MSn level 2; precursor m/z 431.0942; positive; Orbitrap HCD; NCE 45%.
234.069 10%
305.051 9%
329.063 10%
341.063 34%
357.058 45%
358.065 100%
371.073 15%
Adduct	[M+H]+
Neutral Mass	430.0866
Candidate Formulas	C20H19ClN4O3S (+0.7 ppm), C18H23O8PS (+4.2 ppm), C21H14N6O3S (+4.9 ppm); 165 CHNOPSFCl formulas within 5 ppm
Formula	C20H19ClN4O3S
Fragments	371.073 C18H16ClN4OS+, 357.058 C17H14ClN4OS+, 341.063 C17H14ClN4S+, 329.063 C16H14ClN4S+, 234.069 C11H12N3OS+
Groups	ester; alcohol; methoxy; benzene ring; thiophene; aryl chloride
Smiles	COC(=O)CC1N=C(c2ccc(Cl)cc2)c2c(sc(CO)c2C)-n2c(C)nnc21
